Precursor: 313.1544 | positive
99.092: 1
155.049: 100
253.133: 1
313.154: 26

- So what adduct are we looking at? [M+H]+
- Anyone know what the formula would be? C18H20N2O3
- What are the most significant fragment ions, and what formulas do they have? 155.049 C11H7O+
- SMILES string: O=C(O)CCN1CCN(C(=O)c2cccc3ccccc23)CC1
- MS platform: Orbitrap ID-X
- Collision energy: NCE 20
